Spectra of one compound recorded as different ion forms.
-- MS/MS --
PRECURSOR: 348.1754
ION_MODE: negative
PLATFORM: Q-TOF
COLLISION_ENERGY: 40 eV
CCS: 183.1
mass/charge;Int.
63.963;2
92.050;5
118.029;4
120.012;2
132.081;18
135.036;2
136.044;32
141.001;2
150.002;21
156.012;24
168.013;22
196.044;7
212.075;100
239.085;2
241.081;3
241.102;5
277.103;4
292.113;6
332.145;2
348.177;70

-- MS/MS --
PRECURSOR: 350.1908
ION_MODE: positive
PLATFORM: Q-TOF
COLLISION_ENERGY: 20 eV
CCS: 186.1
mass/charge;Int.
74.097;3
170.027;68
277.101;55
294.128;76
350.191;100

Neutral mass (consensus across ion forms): 349.1827 from 348.1754 as [M-H]-; 349.1835 from 350.1908 as [M+H]+
Question: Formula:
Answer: C18H27N3O2S
Question: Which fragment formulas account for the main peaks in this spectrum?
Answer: from the [M+H]+ precursor, 294.128 C14H20N3O2S+, 277.101 C14H17N2O2S+, 170.027 C7H8NO2S+
Question: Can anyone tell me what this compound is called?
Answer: N-tert-butyl-2-{[(3-cyanocyclohexyl)amino]methyl}benzene-1-sulfonamide
Question: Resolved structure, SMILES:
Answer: N(C(C)(C)C)S(=O)(=O)c1ccccc1CNC1CCCC(C#N)C1
